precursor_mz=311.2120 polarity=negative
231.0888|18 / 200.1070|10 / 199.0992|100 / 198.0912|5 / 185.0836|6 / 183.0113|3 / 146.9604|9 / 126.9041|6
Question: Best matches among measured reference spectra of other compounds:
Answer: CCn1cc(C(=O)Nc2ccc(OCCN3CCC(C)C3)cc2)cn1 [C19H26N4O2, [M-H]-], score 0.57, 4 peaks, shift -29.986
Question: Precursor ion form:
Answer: [M-H]-
Question: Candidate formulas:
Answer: C15H28F4N2 (+1.3 ppm), C20H28N2O (-2.8 ppm), C12H30ClFN6 (-3.8 ppm); 5 CHNOPSFCl formulas within 5 ppm
Question: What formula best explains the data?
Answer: C20H28N2O
Question: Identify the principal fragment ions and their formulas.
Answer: 200.1070 C13H14NO-; 199.0992 C13H13NO-; 198.0912 C13H12NO-; 185.0836 C12H11NO-
Question: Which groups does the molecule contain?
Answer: tertiary amine, benzene ring, pyridine, piperidine
Question: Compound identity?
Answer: 6-ethyl-3-[(2-ethyl-1-piperidinyl)methyl]-2-methyl-4-quinolinol
Question: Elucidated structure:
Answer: CCc1ccc2[nH]c(C)c(CN3CCCCC3CC)c(=O)c2c1
Question: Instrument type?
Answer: Orbitrap ID-X
Question: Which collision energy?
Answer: NCE 60%
